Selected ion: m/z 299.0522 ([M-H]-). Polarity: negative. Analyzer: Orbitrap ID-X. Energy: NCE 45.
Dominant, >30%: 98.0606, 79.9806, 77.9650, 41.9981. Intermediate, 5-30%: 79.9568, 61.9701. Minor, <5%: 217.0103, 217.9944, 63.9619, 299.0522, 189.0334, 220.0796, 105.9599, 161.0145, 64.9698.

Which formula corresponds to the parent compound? C12H16N2O3S2
What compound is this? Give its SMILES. O=C(CC1CC1)NS(=O)(=O)N1CCc2sccc2C1
